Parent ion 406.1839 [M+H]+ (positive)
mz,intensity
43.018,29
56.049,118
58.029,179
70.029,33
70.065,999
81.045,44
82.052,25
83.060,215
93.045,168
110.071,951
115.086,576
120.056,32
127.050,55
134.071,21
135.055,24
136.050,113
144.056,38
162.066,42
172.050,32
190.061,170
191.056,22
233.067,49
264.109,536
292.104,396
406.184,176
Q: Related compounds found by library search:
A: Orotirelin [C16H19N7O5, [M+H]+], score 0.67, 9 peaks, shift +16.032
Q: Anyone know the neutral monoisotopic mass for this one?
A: 405.1761
Q: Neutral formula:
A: C17H23N7O5
Q: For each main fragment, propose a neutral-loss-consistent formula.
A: 292.104 C12H14N5O4+, 264.109 C11H14N5O3+, 115.086 C5H11N2O+, 110.071 C5H8N3+, 70.065 C4H8N+
Q: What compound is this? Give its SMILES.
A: CN1C(=O)CC(C(=O)NC(Cc2cnc[nH]2)C(=O)N2CCCC2C(N)=O)NC1=O
Q: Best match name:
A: Taltirelin
Q: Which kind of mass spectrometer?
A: Orbitrap ID-X, MSn scans merged into one pseudo-MS2
Q: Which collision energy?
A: NCE 20/30/40/60 merged
